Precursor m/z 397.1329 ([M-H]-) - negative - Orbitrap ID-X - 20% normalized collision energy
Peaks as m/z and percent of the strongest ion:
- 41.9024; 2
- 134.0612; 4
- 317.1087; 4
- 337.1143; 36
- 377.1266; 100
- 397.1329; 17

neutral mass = 398.1418
precursor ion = C20H18F5N2O-
neutral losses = FH (hydrogen fluoride) to 377.1266
formula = C20H19F5N2O
class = Tryptamines and derivatives
groups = secondary amine; benzene ring; indole; aryl fluoride
name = Idalopirdine
smiles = Fc1ccc2c(CCNCc3cccc(OCC(F)(F)C(F)F)c3)c[nH]c2c1
